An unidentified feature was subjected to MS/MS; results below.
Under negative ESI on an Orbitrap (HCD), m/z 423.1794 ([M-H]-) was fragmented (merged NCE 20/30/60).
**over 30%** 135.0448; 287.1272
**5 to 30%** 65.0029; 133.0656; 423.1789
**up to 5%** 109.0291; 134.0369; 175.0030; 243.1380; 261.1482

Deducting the [M-H]- adduct from the precursor gives 423.1794 + 1.0073 = 424.1867 Da.
Candidates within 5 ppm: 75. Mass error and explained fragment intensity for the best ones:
C15H30Cl2N8O2 -0.5 ppm, 100%
C18H25FN6O5 -0.9 ppm, 100%
C23H27F3O4 +1.3 ppm, 100%
C21H24N6O4 +1.8 ppm, 100%
C25H28O6 -4.5 ppm, 100%
Equal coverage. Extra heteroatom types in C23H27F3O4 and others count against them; C25H28O6 stands (-4.5 ppm, RDBE 12).
Fragment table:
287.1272 C17H19O4-, loss of C8H8O2
261.1482 C16H21O3-, loss of C9H6O3
135.0448 C8H7O2-, loss of C17H20O4
This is Monotesone B (C25H28O6): CC(C)=CCc1c(O)c(CC=C(C)C)c2c(c1O)C(=O)CC(c1cc(O)cc(O)c1)O2
Class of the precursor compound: Flavans
